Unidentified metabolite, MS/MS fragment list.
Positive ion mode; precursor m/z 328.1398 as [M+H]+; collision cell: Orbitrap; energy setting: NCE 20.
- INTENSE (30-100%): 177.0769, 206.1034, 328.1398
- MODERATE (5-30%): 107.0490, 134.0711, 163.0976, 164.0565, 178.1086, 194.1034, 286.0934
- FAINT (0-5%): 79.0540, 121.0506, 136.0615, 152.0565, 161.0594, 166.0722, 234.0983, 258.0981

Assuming [M+H]+, subtracting the adduct gives 328.1398 - 1.0073 = 327.1325 Da for the neutral.
Got 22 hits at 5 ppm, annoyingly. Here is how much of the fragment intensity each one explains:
C11H18ClN9O +0.7 ppm, 92%
C10H18N9O2P +1.3 ppm, 92%
C16H17N5O3 -1.9 ppm, 100%
C8H19ClFN9O2 -2.8 ppm, 37%
Taking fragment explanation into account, C16H17N5O3 ranks highest (-1.9 ppm; RDBE 11).
Key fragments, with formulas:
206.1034 C9H12N5O+, loss of C7H6O2
194.1034 C8H12N5O+, loss of C8H6O2
177.0769 C8H9N4O+, loss of C8H9NO2
164.0565 C6H6N5O+, loss of C10H12O2
107.0490 C7H7O+, loss of C9H11N5O2
Fragment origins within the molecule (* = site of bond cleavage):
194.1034 *Nc1nnc(-c2ccnn2C(C)C)o1
177.0769 *c1nnc(-c2ccnn2C(C)C)o1
107.0490 *COc1ccccc1
Formula C16H17N5O3 - structure CC(C)n1nccc1-c1nnc(NC(=O)COc2ccccc2)o1.
